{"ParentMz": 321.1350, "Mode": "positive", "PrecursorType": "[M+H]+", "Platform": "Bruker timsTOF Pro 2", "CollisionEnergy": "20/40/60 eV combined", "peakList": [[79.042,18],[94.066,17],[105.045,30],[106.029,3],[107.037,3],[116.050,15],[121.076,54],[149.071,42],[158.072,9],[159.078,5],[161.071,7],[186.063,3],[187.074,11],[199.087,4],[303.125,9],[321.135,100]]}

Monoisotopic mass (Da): 320.1273. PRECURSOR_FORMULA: C18H17N4O2+. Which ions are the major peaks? 303.125 C18H15N4O+; 161.071 C9H9N2O+; 158.072 C9H8N3+; 149.071 C8H9N2O+; 121.076 C7H9N2+; 116.050 C8H6N+; 105.045 C6H5N2+; 79.042 C5H5N+. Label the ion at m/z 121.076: C7H9N2+. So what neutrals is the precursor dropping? H2O (water) to 303.125. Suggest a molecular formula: C18H16N4O2. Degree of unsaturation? 13. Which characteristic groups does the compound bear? amide, lactam, nitrile, benzene ring, pyridine. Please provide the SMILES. N#Cc1ccc(CN2CCC(NC(=O)c3ccncc3)C2=O)cc1. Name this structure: N-{1-[(4-cyanophenyl)methyl]-2-oxopyrrolidin-3-yl}pyridine-4-carboxamide.
